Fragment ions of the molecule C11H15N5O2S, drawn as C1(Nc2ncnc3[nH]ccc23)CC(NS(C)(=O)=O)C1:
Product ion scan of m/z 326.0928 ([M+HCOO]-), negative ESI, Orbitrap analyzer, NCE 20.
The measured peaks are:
Big peaks: 133.0516 [C6H5N4-], 280.0875 [C11H14N5O2S-] | Mid-size peaks: 146.0278 [C5H8NO2S-] | Small peaks: 44.9977, 93.9965 [CH4NO2S-]
